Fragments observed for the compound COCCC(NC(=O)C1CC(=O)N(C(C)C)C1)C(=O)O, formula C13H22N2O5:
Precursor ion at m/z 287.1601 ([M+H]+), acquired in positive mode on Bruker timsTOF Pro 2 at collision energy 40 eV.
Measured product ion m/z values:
intense, above 30% of base peak: 84.046,138.056,184.061. moderate, 5-30%: 72.082,88.077,110.061,112.040,126.056,130.051,156.066,167.083,172.098.
CCS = 165.8
